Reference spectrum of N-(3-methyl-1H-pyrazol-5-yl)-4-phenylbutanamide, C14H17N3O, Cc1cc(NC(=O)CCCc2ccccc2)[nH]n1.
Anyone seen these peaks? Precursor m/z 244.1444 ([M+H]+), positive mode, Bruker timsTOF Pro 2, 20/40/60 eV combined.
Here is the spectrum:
[81.0449,10],[91.0545,33],[98.0716,100],[127.0543,4],[128.0620,9],[129.0699,10],[226.1345,37],[244.1452,56]
CCS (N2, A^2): 154.7
